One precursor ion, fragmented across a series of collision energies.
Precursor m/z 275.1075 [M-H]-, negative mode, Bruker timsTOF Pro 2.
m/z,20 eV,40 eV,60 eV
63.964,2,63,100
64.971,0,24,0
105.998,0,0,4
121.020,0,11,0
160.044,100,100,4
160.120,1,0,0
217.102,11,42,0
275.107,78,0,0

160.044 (C6H10NO2S-) dominates at low energy and 63.964 (O2S-) at high energy.
{"fragments": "217.102 C9H17N2O2S-; 160.044 C6H10NO2S-; 121.020 C3H7NO2S-; 64.971 HO2S-; 63.964 O2S-", "formula": "C11H20N2O4S", "smiles": "CC(C)N(CC(=O)O)S(=O)(=O)N1CC2CCC1C2"}
